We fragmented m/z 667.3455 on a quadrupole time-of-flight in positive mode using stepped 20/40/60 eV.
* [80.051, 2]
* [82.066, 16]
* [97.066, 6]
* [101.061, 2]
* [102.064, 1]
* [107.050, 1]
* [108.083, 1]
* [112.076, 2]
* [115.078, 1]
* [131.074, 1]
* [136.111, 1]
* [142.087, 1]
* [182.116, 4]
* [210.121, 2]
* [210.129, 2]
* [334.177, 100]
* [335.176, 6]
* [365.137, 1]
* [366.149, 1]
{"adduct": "[2M+H]+", "formula": "C17H23N3O4", "fragments": "334.177 C17H24N3O4+, 97.066 C6H9O+", "smiles": "c1(C(C)Oc2ccc(CO)cc2)cn(CC2(O)CCCOC2)nn1"}
